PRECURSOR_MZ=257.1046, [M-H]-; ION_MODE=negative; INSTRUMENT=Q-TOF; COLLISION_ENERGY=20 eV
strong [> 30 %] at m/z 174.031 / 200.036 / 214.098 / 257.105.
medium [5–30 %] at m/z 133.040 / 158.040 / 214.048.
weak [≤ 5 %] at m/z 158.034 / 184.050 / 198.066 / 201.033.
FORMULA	C13H14N4O2
SMILES	CC(C)Cc1noc(-c2cccc3[nH]c(=O)[nH]c23)n1
